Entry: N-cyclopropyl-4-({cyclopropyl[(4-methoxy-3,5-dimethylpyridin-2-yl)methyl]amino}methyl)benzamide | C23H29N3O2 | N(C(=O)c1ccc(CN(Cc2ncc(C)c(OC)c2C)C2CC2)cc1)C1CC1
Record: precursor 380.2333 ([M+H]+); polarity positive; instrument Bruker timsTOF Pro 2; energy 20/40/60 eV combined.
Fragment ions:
strong, over 30%:
380.235
medium, 5 to 30%:
150.092	120.081	151.100	136.076	129.070	93.070	77.039
